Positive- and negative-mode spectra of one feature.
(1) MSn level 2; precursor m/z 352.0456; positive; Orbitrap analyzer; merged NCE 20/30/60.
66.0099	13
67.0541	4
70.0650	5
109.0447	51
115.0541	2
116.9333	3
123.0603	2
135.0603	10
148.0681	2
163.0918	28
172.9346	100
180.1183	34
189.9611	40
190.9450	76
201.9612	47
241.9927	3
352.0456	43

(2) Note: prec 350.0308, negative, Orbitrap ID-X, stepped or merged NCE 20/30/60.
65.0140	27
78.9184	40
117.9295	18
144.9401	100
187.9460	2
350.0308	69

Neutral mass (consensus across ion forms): 351.0383 from 352.0456 as [M+H]+; 351.0381 from 350.0308 as [M-H]-
- What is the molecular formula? C15H15BrFN3O
- Exercise: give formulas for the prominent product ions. from the [M-H]- precursor, 144.9401 C3H2BrN2-, 78.9184 Br-, 65.0140 C3HN2-
- Candidate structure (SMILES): O=C(c1[nH]ncc1Br)N1CCCC1Cc1cccc(F)c1
